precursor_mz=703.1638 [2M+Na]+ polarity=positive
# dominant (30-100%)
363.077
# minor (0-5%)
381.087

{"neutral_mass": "340.0869", "formula": "C13H16F4N2O2S", "instrument": "Bruker timsTOF Pro 2", "collision_energy": "20/40/60 eV combined", "ccs": "261.3"}
